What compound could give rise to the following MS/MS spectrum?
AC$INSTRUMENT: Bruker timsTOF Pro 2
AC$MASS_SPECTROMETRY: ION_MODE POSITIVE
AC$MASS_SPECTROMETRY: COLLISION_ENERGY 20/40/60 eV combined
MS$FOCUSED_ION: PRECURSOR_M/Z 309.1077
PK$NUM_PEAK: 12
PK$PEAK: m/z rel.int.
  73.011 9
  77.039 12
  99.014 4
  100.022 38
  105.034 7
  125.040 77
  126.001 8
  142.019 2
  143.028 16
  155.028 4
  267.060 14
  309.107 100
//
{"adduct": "[M+H]+", "neutral_mass": "308.0995", "precursor_ion": "C15H18FN2O2S+", "formula": "C15H17FN2O2S", "rdbe": "8", "groups": "amide; benzene ring; thiazole; aryl fluoride", "smiles": "Cc1ncsc1C(=O)NCc1ccc(OC(C)C)c(F)c1"}
